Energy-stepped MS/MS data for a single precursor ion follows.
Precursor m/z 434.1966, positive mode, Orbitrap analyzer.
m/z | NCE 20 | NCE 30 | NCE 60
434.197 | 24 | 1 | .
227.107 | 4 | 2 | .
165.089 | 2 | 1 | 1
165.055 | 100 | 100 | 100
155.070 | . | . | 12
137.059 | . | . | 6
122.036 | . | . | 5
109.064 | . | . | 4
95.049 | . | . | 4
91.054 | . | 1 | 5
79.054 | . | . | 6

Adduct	[M+H]+
Formula	C26H27NO5
Smiles	COc1ccc(C(=O)N2CCc3cc(OC)c(OC)cc3C2c2ccccc2)cc1OC
